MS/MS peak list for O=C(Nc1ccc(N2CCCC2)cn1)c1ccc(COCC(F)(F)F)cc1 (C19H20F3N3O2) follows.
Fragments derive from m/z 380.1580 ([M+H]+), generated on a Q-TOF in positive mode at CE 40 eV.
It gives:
Ion m/z,Abund
89.039,2
105.045,2
118.066,2
119.061,4
120.082,7
121.079,2
130.066,4
132.069,3
147.092,100
163.111,3
165.103,3
217.048,35
362.148,23
380.159,4
